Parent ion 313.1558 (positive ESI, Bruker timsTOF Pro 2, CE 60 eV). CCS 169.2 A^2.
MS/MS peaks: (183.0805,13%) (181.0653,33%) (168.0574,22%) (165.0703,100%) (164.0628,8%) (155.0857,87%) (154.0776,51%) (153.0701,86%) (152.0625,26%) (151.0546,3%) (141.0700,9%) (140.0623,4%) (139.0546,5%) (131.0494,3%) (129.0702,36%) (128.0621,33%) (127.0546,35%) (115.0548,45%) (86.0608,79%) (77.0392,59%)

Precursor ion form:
[M+H]+
Monoisotopic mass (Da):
312.1474
MolecularFormula:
C18H20N2O3
Give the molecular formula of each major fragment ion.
165.0703 C13H9+, 155.0857 C12H11+, 153.0701 C12H9+
The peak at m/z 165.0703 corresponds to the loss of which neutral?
C5H12N2O3
What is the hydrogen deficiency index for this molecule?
10
Identify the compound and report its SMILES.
O=C(NCc1ccccc1Oc1ccccc1)C1COCCN1
